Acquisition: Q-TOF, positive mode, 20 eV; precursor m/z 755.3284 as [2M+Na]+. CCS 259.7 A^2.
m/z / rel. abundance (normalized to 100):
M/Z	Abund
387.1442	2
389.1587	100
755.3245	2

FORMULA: C20H22N4O3
